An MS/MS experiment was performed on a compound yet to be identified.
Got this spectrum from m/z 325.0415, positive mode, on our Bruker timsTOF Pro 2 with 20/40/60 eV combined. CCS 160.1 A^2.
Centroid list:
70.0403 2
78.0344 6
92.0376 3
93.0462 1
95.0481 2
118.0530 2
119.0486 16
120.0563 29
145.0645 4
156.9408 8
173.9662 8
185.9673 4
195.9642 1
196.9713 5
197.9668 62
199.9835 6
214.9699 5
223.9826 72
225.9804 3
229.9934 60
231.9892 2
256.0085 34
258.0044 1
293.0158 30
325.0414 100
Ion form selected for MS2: [M+H]+
Write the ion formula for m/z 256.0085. C9H11BrN3O+
What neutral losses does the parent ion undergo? CH4O (methanol) to 293.0158
Predicted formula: C11H13BrN6O
Structure, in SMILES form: COC1CC(c2ncn[nH]2)N(c2ncc(Br)cn2)C1
